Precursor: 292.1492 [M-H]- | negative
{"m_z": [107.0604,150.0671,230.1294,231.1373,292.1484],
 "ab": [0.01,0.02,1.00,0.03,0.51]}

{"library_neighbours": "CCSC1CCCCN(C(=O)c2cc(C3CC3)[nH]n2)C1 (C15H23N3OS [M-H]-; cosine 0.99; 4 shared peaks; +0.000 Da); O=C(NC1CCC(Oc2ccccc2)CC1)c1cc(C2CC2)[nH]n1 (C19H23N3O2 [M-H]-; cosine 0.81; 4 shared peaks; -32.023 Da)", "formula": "C15H23N3OS", "fragments": "230.1294 C13H16N3O-", "smiles": "CCSC1CCCCN(C(=O)c2n[nH]c3c2CCC3)C1", "instrument": "Bruker timsTOF Pro 2", "collision_energy": "20 eV", "ccs": "172.2"}
